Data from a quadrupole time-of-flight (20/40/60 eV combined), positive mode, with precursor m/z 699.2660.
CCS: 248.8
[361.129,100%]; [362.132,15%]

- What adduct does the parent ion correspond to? [2M+Na]+
- Predicted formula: C18H18N4O3
- Which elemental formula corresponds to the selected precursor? C36H36N8NaO6+
